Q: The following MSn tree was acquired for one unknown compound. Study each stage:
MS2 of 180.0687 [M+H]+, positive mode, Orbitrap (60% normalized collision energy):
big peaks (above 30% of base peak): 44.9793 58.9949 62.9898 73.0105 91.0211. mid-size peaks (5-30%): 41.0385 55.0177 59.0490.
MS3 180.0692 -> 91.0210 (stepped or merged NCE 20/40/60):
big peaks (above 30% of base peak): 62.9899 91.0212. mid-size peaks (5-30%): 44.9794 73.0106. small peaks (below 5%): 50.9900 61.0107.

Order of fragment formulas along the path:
C6H14NO3S+ -(C3H7NO2)-> C3H7OS+
1. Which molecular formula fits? C6H13NO3S
2. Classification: Amino acids, peptides, and analogues
3. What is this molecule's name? Fudosteine
4. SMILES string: OC(=O)C(N)CSCCCO
